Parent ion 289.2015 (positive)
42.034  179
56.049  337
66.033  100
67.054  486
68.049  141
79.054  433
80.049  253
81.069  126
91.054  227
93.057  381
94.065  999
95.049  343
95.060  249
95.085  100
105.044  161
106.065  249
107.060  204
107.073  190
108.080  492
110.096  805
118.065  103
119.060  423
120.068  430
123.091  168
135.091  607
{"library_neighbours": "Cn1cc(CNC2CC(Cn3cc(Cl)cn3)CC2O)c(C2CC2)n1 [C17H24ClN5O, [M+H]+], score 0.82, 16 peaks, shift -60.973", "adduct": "[M+H]+", "formula": "C16H24N4O", "precursor_ion": "C16H25N4O+", "smiles": "Cn1ncc(C2CC2)c1CNC(=O)C1NCC12CCCC2", "instrument": "Orbitrap ID-X", "collision_energy": "60% (normalized)"}
